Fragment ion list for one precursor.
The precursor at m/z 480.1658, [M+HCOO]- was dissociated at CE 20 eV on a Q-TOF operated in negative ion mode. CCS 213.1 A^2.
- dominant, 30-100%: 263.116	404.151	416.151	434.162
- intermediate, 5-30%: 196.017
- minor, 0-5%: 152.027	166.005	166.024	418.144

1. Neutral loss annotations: CH2O2 (formic acid from the adduct) to 434.162
2. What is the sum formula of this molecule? C20H26ClN5O4
3. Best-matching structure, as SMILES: CC1CN(C(=O)Cn2cc(NC(=O)NC(CO)c3ccc(Cl)cc3)cn2)CC(C)O1
